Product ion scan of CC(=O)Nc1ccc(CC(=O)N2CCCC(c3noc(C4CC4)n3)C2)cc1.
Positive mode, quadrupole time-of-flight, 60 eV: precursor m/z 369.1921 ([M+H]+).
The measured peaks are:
add_peak(69.034, 4)(C4H5O+) add_peak(77.038, 5)(C6H5+) add_peak(79.055, 2)(C6H7+) add_peak(81.045, 2)(C4H5N2+) add_peak(84.081, 4)(C5H10N+) add_peak(97.076, 2)(C5H9N2+) add_peak(106.065, 100)(C7H8N+) add_peak(109.076, 19)(C6H9N2+) add_peak(126.103, 80)(C6H12N3+) add_peak(127.086, 3) add_peak(165.103, 4)(C9H13N2O+) add_peak(194.130, 7)(C10H16N3O+)
